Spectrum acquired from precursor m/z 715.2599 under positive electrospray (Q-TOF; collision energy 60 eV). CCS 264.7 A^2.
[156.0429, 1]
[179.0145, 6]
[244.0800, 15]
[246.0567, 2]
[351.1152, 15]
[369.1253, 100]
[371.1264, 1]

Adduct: [2M+Na]+
Neutral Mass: 346.1351
Formula: C18H22N2O3S
Precursor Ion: C36H44N4NaO6S2+
Rdbe: 9
Smiles: CCc1ccc(C(=O)N(CC)CC(=O)Nc2ccccc2OC)s1
